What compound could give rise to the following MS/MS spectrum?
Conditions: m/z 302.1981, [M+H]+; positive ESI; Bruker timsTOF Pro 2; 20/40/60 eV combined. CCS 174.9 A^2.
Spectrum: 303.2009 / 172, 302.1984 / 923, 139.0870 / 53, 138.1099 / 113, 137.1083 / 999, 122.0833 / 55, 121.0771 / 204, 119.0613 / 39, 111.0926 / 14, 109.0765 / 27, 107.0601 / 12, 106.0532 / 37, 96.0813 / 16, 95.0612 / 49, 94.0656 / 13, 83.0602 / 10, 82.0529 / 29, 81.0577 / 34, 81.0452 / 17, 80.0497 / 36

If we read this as [M+H]+, the neutral should be 302.1981 - 1.0073 = 301.1908 Da.
Mass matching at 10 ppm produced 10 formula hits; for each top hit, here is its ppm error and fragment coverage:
C16H23N5O +1.9 ppm, 82%
C13H24FN5O2 -1.9 ppm, 80%
C14H28N3O2P -3.6 ppm, 80%
C15H28ClN3O -4.2 ppm, 67%
C13H27N5OS -9.3 ppm, 80%
Fragment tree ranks C16H23N5O first (+1.9 ppm, RDBE 8).
Assign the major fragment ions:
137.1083 C8H13N2+, loss of C8H11N3O
121.0771 C7H9N2+, loss of C9H15N3O
119.0613 C7H7N2+, loss of C9H17N3O
106.0532 C6H6N2+, loss of C10H18N3O
95.0612 C5H7N2+, loss of C11H17N3O
Here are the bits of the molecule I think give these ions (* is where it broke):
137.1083 *C(C)c1c(C)nn(C)c1C
121.0771 *C1CCc2nccn2C1
119.0613 *C1CCc2nccn2C1
106.0532 *CCc1nccn1C*
Taken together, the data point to N(C(=O)C(C)c1c(C)nn(C)c1C)C1CCc2nccn2C1 (C16H23N5O).
